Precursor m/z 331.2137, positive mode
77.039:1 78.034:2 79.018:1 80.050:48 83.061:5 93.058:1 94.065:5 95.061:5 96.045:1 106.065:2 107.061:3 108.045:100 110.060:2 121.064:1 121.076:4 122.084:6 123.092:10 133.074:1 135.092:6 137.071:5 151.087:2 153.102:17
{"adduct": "[M+H]+", "formula": "C18H26N4O2", "fragments": "153.102 C8H13N2O+, 137.071 C7H9N2O+, 135.092 C8H11N2+, 123.092 C7H11N2+, 122.084 C7H10N2+, 108.045 C6H6NO+, 83.061 C4H7N2+, 80.050 C5H6N+", "smiles": "CC(C)Oc1ccc(CNCC2CCOC2c2ccnn2C)cn1", "instrument": "Bruker timsTOF Pro 2", "collision_energy": "60 eV", "ccs": "176.3"}
